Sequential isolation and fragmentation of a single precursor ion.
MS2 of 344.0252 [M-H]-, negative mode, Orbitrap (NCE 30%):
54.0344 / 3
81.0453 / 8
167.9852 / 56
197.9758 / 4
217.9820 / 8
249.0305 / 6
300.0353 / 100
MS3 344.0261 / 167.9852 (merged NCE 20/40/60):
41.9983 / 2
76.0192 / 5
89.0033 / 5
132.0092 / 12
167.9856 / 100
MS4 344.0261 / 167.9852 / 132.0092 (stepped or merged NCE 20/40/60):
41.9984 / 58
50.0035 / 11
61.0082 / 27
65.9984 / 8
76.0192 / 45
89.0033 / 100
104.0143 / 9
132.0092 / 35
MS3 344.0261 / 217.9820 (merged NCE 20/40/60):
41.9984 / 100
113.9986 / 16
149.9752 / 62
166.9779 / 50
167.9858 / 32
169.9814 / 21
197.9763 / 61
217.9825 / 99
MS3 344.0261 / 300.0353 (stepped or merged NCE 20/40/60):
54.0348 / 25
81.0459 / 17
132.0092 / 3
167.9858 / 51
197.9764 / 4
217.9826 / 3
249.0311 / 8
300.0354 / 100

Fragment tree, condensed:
C13H9ClF2N3O4-, minus C6H6F2N2O2 gives C7H3ClNO2-, minus ClH gives C7H2NO2-
C13H9ClF2N3O4-, minus CO2 gives C12H9ClF2N3O2-
{"formula": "C13H10ClF2N3O4", "smiles": "O=C(Nc1ccc(OC(F)F)c(Cl)c1)c1c(C(=O)O)cnn1C"}
